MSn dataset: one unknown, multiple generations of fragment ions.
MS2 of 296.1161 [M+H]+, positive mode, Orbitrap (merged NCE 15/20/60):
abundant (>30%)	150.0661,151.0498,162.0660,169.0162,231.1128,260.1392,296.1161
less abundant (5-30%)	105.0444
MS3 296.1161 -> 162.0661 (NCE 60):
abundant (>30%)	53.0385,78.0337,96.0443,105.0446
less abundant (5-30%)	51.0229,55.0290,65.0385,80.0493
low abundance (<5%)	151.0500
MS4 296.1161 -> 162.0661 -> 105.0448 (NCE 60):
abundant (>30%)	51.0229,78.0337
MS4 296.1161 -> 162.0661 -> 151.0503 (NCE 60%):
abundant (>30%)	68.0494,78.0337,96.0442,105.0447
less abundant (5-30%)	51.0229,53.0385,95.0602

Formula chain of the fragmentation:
C14H19ClN3O2+ -(C6H11ClO)-> C8H8N3O+ -(C2H3NO)-> C6H5N2+
Give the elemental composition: C14H18ClN3O2. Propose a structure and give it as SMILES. Cc1c(Cl)cncc1NC(=O)N1CCC12CCOCC2.
